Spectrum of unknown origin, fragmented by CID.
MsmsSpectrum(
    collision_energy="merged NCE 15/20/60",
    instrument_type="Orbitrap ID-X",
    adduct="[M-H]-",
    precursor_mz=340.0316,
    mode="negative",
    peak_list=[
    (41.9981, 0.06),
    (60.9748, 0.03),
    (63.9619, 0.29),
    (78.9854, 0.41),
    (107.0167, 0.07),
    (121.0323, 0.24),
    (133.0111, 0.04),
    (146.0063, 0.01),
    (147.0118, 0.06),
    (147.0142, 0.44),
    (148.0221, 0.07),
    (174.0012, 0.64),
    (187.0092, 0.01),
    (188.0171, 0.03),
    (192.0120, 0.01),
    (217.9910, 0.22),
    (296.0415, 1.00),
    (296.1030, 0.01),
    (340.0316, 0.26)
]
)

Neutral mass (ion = [M-H]-): 340.0316 + 1.0073 = 341.0389 Da.
Note: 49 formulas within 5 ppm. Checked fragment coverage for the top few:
C14H15NO5S2 -0.8 ppm, 100%
C12H9F2N5O3S -1.6 ppm, 100%
C13H13FN3O3PS -3.1 ppm, 100%
C14H13ClFN3O2S -3.6 ppm, 100%
Rather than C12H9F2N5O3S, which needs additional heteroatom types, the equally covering C14H15NO5S2 is selected (-0.8 ppm, RDBE 8).
So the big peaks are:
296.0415 C13H14NO3S2-, loss of carbon dioxide (CO2)
174.0012 C9H4NOS-, loss of C5H10O4S
147.0142 C8H5NS-, loss of C6H9O5S
78.9854 CH3O2S-, loss of C13H11NO3S
63.9619 O2S-, loss of C14H14NO3S
Interpreted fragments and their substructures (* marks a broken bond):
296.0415 *c1cc2cc(NC(=O)CS(=O)(=O)C(C)C)ccc2s1
147.0142 *Nc1ccc2sc(*)cc2c1
78.9854 *CS(*)(=O)=O
The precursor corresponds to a C14H15NO5S2 species with structure CC(C)S(=O)(=O)CC(=O)Nc1ccc2sc(C(=O)O)cc2c1.
